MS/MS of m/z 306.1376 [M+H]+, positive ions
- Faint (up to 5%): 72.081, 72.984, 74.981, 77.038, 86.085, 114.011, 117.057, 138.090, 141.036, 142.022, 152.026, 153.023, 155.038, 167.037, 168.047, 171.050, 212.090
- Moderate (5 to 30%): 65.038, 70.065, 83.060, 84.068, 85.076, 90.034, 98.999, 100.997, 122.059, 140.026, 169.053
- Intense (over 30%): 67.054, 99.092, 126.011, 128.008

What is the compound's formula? C16H20ClN3O. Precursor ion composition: C16H21ClN3O+. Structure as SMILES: O=C(C1CC=CC1)N1CCN(Cc2ccc(Cl)cn2)CC1. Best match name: 1-[(5-chloropyridin-2-yl)methyl]-4-(cyclopent-3-ene-1-carbonyl)piperazine. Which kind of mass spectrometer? Bruker timsTOF Pro 2. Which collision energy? 60 eV. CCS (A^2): 176.7.
